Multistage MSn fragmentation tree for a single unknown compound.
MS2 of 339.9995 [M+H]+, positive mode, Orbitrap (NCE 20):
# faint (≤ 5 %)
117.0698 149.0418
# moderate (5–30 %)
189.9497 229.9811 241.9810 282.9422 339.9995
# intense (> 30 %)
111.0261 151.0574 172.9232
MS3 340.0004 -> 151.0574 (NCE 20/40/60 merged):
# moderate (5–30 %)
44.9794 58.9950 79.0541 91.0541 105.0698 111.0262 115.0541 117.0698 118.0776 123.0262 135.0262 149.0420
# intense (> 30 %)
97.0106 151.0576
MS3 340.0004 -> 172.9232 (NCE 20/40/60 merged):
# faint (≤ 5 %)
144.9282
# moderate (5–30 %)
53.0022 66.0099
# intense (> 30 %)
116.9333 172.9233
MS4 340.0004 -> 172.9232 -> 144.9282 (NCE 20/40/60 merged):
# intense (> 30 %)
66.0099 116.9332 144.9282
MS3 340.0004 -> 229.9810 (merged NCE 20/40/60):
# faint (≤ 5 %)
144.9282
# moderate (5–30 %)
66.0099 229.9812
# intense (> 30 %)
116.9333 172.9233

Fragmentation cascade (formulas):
C14H15BrNO2S+ -(C5H4BrNO2)-> C9H11S+
C14H15BrNO2S+ -(C9H13NS)-> C5H2BrO2+ -(CO)-> C4H2BrO+
C14H15BrNO2S+ -(C6H6S)-> C8H9BrNO2+
Question: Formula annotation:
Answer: C14H14BrNO2S
Question: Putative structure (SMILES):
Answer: O=C(c1ccc(Br)o1)N(CCc1cccs1)C1CC1
